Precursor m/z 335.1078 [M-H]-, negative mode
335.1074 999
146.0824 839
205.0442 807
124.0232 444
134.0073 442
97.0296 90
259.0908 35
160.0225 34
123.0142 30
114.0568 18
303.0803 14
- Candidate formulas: C16H20N2O4S (+2.1 ppm), C21H17FO3 (-3.3 ppm), C9H20F3N4O4P (-7.0 ppm), C11H24ClF2N2O3P (-9.0 ppm); 78 CHNOPSFCl formulas within 10 ppm
- Elemental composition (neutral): C16H20N2O4S
- In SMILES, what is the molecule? COCC(C)(CC(=O)O)NC(=O)CCc1nc2ccccc2s1
- MS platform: Bruker timsTOF Pro 2
- Collision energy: 20/40/60 eV combined
- CCS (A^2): 186.6
